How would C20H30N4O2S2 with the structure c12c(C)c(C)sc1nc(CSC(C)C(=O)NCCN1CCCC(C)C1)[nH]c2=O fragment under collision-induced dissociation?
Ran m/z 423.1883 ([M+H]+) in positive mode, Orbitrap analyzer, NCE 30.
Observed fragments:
S [> 30 %]: 229.137 [C11H21N2OS+]
M [5–30 %]: 130.032 [C5H8NOS+], 100.075 [C5H10NO+], 195.059 [C9H11N2OS+], 225.015 [C9H9N2OS2+], 100.112 [C6H14N+], 423.190 [C20H31N4O2S2+]
W [≤ 5 %]: 324.084 [C14H18N3O2S2+], 208.072, 143.154 [C8H19N2+], 112.112 [C7H14N+], 126.127 [C8H16N+]
